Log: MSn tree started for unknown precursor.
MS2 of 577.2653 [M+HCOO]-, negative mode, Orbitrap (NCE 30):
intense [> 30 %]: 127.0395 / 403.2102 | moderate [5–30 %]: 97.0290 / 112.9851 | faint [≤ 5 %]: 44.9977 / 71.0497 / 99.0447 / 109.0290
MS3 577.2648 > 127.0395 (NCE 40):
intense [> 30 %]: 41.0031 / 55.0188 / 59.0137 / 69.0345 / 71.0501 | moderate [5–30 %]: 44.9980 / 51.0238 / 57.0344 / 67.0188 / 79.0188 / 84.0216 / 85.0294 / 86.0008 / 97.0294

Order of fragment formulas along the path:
C30H41O11- -(C24H34O8)-> C6H7O3-
What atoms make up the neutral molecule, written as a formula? C29H40O9. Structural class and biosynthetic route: Terpenoids > Steroids. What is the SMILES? C12(O)OC3CC4(C=O)C(CCC5C4CCC4(C)C(C6=CC(=O)OC6)CCC54O)CC3OC1OC(C)CC2O.
